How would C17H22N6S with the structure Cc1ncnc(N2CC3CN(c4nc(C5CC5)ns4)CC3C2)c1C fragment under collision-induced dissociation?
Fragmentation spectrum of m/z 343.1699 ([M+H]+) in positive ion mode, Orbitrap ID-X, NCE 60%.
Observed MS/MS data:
100.0210/10
109.0755/23 "C6H9N2+"
127.0320/23 "C5H7N2S+"
136.0865/23 "C7H10N3+"
147.0660/12
150.1021/17 "C8H12N3+"
174.1023/18 "C10H12N3+"
176.0927/21
186.1021/11 "C11H12N3+"
188.1179/11 "C11H14N3+"
244.1555/100
343.1700/22 "C17H23N6S+"
